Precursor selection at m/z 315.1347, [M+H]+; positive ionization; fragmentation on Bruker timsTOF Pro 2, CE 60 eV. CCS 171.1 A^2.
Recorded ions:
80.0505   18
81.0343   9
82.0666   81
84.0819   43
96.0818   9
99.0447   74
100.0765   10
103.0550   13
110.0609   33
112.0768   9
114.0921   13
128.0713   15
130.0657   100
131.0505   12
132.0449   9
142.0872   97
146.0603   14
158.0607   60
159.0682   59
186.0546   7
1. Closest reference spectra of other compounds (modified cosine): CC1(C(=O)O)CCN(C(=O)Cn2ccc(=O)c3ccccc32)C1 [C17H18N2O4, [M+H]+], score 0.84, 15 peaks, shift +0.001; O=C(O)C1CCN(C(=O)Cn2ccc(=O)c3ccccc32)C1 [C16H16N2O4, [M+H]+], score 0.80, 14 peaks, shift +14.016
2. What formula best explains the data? C17H18N2O4
3. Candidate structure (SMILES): O=C(O)C1CCCN(C(=O)Cn2ccc(=O)c3ccccc32)C1
